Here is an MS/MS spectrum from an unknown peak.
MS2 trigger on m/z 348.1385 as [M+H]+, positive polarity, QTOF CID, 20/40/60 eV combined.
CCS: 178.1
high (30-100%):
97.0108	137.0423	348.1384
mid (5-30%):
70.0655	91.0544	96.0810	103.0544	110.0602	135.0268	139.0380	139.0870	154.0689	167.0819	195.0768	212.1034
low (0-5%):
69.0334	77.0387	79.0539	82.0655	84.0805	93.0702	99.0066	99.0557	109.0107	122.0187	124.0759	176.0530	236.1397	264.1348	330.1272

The [M+H]+ assignment implies a neutral mass of 348.1385 - 1.0073 = 347.1312 Da.
10 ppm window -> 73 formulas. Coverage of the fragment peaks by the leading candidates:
C10H21N9OS2 +0.5 ppm, 82%
C14H22FN3O4S -0.8 ppm, 99%
C17H21N3O3S +2.5 ppm, 100%
C12H22ClN7OS +4.9 ppm, 92%
C11H22N7O2PS +5.5 ppm, 93%
C17H21N3O3S accounts for the largest share of fragment intensity and is selected (+2.5 ppm, RDBE 9).
Main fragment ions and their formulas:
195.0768 C9H11N2O3+, loss of C8H11NS
167.0819 C8H11N2O2+, loss of C9H11NOS
154.0689 C8H12NS+, loss of C9H10N2O3
139.0870 C7H11N2O+, loss of C10H11NO2S
137.0423 C8H9S+, loss of C9H13N3O3
135.0268 C8H7S+, loss of C9H15N3O3
97.0108 C5H5S+, loss of C12H17N3O3
96.0810 C6H10N+, loss of C11H12N2O3S
70.0655 C4H8N+, loss of C13H14N2O3S; pyrrolinium (proline/pyrrolidine immonium)
Identified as CC1(C2CC2)NC(=O)N(CC(=O)N2CCCC2c2ccsc2)C1=O (molecular formula C17H21N3O3S).
